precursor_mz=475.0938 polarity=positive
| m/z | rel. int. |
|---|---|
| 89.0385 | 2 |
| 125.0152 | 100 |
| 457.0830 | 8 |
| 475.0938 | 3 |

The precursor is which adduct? [M+H]+. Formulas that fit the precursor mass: C22H20Cl2N4O4 (+0.8 ppm), C24H11ClN10 (+1.8 ppm), C23H21Cl2FN4S (+3.6 ppm); 239 CHNOPSFCl formulas within 5 ppm. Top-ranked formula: C22H20Cl2N4O4. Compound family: Purines and purine derivatives. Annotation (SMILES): Cn1c(=O)n(CCCO)c(=O)c2c1nc(Oc1cccc(Cl)c1)n2Cc1ccc(Cl)cc1. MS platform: Orbitrap ID-X. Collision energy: NCE 20/30/60 merged.
